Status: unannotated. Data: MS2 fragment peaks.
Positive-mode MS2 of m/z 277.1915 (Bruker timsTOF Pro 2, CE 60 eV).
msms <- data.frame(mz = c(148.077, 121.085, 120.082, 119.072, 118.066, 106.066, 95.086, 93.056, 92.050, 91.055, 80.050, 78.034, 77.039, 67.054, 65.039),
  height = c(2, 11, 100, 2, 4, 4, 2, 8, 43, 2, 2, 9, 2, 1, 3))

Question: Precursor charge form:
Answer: [M+H]+
Question: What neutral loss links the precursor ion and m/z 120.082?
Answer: C8H15NO2
Question: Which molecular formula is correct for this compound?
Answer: C16H24N2O2
Question: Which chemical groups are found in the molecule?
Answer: amide; alcohol; pyridine
Question: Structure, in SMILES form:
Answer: O=C(CCCc1ccccn1)NCC1CCCCC1O
